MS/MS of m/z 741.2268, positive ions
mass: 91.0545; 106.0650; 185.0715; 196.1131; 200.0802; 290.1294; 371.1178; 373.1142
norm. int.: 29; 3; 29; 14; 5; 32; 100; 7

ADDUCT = [2M+H]+
FORMULA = C18H18N4O3S
FRAGMENTS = 290.1294 C18H16N3O+; 185.0715 C11H9N2O+; 91.0545 C7H7+
DIAGNOSTIC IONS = 91.0545 = benzyl/tropylium
GROUPS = amide; sulfonamide; benzene ring; pyrazole
SMILES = NS(=O)(=O)Cc1ccc(NC(=O)c2cnn(Cc3ccccc3)c2)cc1
INSTRUMENT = Bruker timsTOF Pro 2
COLLISION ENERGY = 20/40/60 eV combined
CCS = 261.2
